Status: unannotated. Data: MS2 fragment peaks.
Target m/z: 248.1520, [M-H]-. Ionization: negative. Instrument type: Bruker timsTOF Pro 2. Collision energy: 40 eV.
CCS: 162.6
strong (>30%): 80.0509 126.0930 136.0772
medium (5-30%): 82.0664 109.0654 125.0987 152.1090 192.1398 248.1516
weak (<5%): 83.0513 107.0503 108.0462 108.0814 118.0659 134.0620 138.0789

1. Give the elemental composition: C12H19N5O
2. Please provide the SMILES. CC1(C)CC(C(=O)N2CCCC2c2nnn[nH]2)C1
